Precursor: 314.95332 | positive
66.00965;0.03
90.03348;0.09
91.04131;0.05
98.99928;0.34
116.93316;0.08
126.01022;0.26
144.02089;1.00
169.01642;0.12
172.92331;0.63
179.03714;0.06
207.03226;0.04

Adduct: [M+H]+
Formula: C11H8BrClN2O2
Groups: amide, pyridine, furan, aryl chloride, aryl bromide
Smiles: Cc1nc(NC(=O)c2ccc(Br)o2)ccc1Cl
Instrument: Orbitrap ID-X
Collision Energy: NCE 60%
